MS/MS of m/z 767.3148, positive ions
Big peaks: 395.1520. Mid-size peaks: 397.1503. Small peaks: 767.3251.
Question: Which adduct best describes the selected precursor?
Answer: [2M+Na]+
Question: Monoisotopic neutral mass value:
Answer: 372.1620
Question: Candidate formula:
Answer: C19H24N4O2S
Question: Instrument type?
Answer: Bruker timsTOF Pro 2
Question: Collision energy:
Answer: 20 eV
Question: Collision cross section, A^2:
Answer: 263.0
